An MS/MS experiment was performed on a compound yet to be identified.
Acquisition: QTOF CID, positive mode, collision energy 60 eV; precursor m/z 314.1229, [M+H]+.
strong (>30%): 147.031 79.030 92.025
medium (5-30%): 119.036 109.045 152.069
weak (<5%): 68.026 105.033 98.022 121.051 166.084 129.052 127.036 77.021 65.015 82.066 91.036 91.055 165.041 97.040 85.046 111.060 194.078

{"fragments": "152.069 C6H9F3N+, 147.031 C6H3N4O+, 121.051 C5H5N4+, 105.033 C7H5O+, 98.022 C2H3F3N+", "formula": "C13H14F3N5O", "groups": "amide; pyrimidine; trifluoromethyl", "smiles": "O=C(c1nc2ncccn2n1)N1CCCCCC1C(F)(F)F"}
